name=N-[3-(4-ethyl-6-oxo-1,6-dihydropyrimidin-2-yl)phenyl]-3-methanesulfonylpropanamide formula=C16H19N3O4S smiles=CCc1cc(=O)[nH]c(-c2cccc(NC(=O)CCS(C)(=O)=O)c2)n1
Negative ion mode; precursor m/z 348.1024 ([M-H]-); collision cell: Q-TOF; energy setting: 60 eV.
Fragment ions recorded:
|| idx || m/z || Relative intensity ||
|| 1 || 63.963 || 67 ||
|| 2 || 78.986 || 52 ||
|| 3 || 115.031 || 14 ||
|| 4 || 117.045 || 18 ||
|| 5 || 198.080 || 12 ||
|| 6 || 211.076 || 15 ||
|| 7 || 213.090 || 100 ||
|| 8 || 214.097 || 23 ||
|| 9 || 225.053 || 21 ||
|| 10 || 225.103 || 25 ||
|| 11 || 226.099 || 28 ||
|| 12 || 240.079 || 48 ||
CCS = 180.6
